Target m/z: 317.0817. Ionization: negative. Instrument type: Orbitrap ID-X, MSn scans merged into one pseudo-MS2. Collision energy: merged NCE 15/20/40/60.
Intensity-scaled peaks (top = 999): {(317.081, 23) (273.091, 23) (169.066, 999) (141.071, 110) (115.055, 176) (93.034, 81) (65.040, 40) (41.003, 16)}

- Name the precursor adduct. [M-H]-
- Formula: C20H14O4
- SMILES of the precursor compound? O=C(O)c1ccccc1C(=O)c1ccc(O)c(-c2ccccc2)c1
- Name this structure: Fendizoic acid
